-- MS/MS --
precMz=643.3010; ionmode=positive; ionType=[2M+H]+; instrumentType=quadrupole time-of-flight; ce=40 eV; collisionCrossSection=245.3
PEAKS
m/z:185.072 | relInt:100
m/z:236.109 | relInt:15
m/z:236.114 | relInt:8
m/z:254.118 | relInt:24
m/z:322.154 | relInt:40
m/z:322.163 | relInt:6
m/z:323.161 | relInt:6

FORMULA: C19H19N3O2
SMILES: CCOc1ccccc1NC(=O)c1ccc(Cn2cccn2)cc1
